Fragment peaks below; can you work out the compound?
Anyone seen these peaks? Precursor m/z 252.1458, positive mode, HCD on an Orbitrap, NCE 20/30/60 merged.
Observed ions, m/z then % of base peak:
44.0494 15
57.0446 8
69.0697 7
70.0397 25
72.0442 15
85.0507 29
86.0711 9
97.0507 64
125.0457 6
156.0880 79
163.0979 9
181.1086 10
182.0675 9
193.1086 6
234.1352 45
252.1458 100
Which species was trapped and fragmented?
[M+H]+
Calculate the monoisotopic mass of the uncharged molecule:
251.1382
What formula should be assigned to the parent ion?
C11H18N5O2+
Annotate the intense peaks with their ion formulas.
234.1352 C11H16N5O+; 156.0880 C5H10N5O+; 97.0507 C3H5N4+
Which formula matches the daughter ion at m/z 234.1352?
C11H16N5O+
Neutral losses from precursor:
H2O (water) to 234.1352
Composition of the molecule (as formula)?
C11H17N5O2
RDBE:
6
Structural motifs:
amide
Deduced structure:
C(=O)(Cn1cnc(NC(=O)CCC2CC2)n1)NC
